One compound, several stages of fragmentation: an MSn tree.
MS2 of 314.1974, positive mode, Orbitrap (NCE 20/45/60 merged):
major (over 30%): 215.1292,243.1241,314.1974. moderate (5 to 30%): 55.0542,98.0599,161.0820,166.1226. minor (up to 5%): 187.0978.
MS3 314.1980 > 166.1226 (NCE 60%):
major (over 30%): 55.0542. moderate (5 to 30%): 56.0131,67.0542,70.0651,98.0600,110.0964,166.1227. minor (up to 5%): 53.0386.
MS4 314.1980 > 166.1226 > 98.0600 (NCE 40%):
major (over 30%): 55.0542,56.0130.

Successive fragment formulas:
C17H24N5O+ -(C7H8N4)-> C10H16NO+ -(C5H8)-> C5H8NO+
Q: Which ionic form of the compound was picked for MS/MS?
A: [M+H]+
Q: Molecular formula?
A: C17H23N5O
Q: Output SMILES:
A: Cn1ncc2c(N3CCC(C(=O)N4CCCC4)CC3)ccnc21
